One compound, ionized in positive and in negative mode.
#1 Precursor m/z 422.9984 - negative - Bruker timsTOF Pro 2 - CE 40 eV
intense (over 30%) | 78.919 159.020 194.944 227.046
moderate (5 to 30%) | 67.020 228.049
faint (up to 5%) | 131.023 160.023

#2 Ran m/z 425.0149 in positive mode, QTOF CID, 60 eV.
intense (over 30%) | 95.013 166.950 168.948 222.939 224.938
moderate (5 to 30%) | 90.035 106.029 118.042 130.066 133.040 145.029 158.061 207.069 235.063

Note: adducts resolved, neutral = 424.0057 from 422.9984 as [M-H]-; 424.0076 from 425.0149 as [M+H]+.
FORMULA	C20H13BrN2O4
FRAGMENTS	from the [M+H]+ precursor, 222.939 C9H4BrO2+; 207.069 C14H9NO+; 166.950 C7H4Br+; 145.029 C9H5O2+; 95.013 C5H3O2+
SMILES	O=C(Nc1cccc(NC(=O)c2cc3cccc(Br)c3o2)c1)c1ccco1
